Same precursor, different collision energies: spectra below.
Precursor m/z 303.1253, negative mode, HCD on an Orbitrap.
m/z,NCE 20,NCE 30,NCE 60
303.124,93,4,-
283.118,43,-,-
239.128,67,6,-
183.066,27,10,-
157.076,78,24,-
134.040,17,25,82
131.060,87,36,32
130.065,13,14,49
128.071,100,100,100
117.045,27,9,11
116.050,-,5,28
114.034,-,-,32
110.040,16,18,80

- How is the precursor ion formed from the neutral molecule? [M-H]-
- Which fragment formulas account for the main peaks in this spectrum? 283.118 C15H15N4O2-, 239.128 C14H15N4-, 183.066 C10H7N4-, 128.071 C6H10NO2-
- Anyone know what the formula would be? C15H17FN4O2
- State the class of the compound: Organoheterocyclic compounds > Azoles > Triazoles
- 2D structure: O=C(O)C1CCN(Cc2cnnn2-c2ccccc2F)CC1
